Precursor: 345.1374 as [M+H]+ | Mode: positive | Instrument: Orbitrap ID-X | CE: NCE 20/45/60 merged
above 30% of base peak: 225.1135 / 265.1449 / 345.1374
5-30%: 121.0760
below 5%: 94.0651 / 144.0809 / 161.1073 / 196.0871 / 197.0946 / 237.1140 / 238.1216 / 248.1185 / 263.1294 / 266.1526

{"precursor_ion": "C17H21N4O2S+", "fragments": "265.1449 C16H17N4+, 225.1135 C13H13N4+, 121.0760 C7H9N2+", "formula": "C17H20N4O2S", "smiles": "CS(=O)(=O)C1CCN(c2nc(-c3cccnc3)nc3c2CCC3)C1"}
